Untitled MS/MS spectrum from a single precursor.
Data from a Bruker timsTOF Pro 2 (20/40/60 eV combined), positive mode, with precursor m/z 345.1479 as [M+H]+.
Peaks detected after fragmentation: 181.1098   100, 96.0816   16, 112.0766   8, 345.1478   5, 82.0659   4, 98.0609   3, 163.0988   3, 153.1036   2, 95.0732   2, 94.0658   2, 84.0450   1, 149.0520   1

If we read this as [M+H]+, the neutral should be 345.1479 - 1.0073 = 344.1406 Da.
formula_candidates=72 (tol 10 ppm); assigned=C16H17FN6O2; error=+2.7 ppm; rdbe=11
Can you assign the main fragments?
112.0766 C6H10NO+, loss of C10H8FN5O
96.0816 C6H10N+, loss of C10H8FN5O2
82.0659 C5H8N+, loss of C11H10FN5O2
Which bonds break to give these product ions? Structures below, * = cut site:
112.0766 *CN1CCC(O)(C*)C1
The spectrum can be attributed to 1-{[3-(4-fluorophenyl)-1,2,4-oxadiazol-5-yl]methyl}-3-[(1H-1,2,3-triazol-1-yl)methyl]pyrrolidin-3-ol, C16H17FN6O2, OC1(Cn2ccnn2)CCN(Cc2nc(-c3ccc(F)cc3)no2)C1.
